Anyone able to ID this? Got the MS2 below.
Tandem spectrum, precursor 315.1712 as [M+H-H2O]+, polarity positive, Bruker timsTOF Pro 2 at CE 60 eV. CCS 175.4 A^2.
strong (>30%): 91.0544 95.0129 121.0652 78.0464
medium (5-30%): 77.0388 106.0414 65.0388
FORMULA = C18H24N2O4
SMILES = O=C(C1COCCO1)N1CCN(Cc2ccc3c(c2)CCO3)CC1
